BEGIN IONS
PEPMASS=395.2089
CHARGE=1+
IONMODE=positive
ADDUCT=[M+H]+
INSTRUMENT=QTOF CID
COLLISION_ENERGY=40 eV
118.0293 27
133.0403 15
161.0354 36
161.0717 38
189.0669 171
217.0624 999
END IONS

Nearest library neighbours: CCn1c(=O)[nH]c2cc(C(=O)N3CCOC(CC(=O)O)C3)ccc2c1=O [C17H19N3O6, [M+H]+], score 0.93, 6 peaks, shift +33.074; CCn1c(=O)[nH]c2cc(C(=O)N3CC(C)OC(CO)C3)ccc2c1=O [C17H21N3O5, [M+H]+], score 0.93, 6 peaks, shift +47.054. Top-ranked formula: C22H26N4O3. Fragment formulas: 217.0624 C11H9N2O3+, 189.0669 C10H9N2O2+, 161.0717 C9H9N2O+, 161.0354 C8H5N2O2+. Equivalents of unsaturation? 12. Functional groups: amide; primary amine; benzene ring; pyrimidine. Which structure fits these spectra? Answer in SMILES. CCn1c(=O)[nH]c2cc(C(=O)NCC(N)c3ccc(C(C)C)cc3)ccc2c1=O.
